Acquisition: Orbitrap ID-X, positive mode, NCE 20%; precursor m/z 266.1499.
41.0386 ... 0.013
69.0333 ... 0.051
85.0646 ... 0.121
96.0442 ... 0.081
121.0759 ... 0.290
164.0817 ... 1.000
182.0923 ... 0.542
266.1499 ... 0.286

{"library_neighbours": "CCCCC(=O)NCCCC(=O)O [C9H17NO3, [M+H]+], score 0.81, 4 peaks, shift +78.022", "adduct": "[M+H]+", "formula": "C13H19N3O3", "fragments": "182.0923 C8H12N3O2+; 164.0817 C8H10N3O+; 121.0759 C7H9N2+; 96.0442 C5H6NO+; 85.0646 C5H9O+", "groups": "amide; pyrazole", "smiles": "O=C(NOC1CCCCO1)C1CCCn2nccc21"}
